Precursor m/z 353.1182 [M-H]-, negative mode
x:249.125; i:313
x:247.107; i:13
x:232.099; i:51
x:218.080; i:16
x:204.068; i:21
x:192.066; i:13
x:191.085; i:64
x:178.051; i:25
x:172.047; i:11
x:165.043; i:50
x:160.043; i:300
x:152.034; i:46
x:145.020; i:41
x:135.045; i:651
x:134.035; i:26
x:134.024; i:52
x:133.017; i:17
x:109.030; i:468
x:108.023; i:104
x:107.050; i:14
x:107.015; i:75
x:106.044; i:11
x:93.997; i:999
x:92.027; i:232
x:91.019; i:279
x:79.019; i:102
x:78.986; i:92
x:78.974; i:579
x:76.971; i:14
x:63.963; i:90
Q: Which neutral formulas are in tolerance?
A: C16H22N2O5S (+1.5 ppm), C11H17F3N6O4 (-2.4 ppm), C14H19ClF4N4 (+5.8 ppm); 90 CHNOPSFCl formulas within 10 ppm
Q: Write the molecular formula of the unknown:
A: C16H22N2O5S
Q: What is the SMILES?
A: CS(=O)(=O)NC1CCCC1CNC(=O)c1cccc2c1OCCO2
Q: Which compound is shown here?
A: N-[(2-methanesulfonamidocyclopentyl)methyl]-2,3-dihydro-1,4-benzodioxine-5-carboxamide
Q: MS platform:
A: Bruker timsTOF Pro 2
Q: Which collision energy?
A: 60 eV
Q: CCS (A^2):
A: 178.5
